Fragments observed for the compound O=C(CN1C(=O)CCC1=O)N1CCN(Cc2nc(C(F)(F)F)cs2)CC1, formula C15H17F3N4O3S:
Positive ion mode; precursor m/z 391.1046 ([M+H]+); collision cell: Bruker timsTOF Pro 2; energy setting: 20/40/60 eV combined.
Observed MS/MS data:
strong (>30%): 238.119 [C11H16N3O3+] 391.106 [C15H18F3N4O3S+]
medium (5-30%): 84.045 [C4H6NO+] 98.084 [C5H10N2+] 99.092 [C5H11N2+] 112.040 [C5H6NO2+] 183.077 [C8H11N2O3+] 209.093 [C10H13N2O3+]
weak (<5%): 70.066 [C4H8N+] 140.034 [C6H6NO3+] 252.078
CCS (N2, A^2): 181.4
